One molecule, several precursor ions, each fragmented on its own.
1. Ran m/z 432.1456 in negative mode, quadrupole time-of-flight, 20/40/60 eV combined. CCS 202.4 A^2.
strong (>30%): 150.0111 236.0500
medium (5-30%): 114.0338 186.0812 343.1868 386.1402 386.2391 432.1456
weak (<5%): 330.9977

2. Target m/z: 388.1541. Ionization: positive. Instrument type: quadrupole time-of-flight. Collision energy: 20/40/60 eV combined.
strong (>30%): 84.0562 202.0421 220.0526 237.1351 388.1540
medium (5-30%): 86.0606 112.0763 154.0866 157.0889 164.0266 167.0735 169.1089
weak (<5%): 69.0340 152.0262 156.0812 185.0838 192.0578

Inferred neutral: 387.1474 from 432.1456 as [M+HCOO]-, 387.1468 from 388.1541 as [M+H]+
{"formula": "C19H22ClN5O2", "fragments": "from the [M+H]+ precursor, 237.1351 C11H17N4O2+, 220.0526 C12H11ClNO+, 202.0421 C12H9ClN+, 169.1089 C7H13N4O+, 84.0562 C3H6N3+", "smiles": "Cn1ncnc1C1COCCN1C(=O)CCCn1ccc2cc(Cl)ccc21"}
